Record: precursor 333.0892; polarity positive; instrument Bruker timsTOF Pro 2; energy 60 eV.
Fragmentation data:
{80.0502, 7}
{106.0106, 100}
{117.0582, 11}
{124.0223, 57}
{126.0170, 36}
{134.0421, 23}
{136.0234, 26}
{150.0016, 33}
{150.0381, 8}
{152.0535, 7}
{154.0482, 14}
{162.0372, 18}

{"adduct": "[M+H]+", "neutral_mass": "332.0806", "fragments": "162.0372 C9H8NS+; 154.0482 C5H7F3NO+; 134.0421 C5H6F2NO+; 126.0170 C3H3F3NO+; 106.0106 C3H2F2NO+", "formula": "C14H15F3N2O2S", "rdbe": "7", "groups": "amide; thioether; benzene ring; trifluoromethyl", "smiles": "O=C(CCC(=O)N1CCSc2ccccc21)NCC(F)(F)F"}
